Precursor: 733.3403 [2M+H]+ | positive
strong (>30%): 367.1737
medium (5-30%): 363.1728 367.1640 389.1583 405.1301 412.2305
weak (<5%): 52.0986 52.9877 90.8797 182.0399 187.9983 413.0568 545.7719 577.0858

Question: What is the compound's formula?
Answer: C18H21F3N4O
Question: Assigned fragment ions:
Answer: 367.1737 C18H22F3N4O+
Question: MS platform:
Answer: Bruker timsTOF Pro 2
Question: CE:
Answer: 20 eV
Question: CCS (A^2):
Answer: 268.4
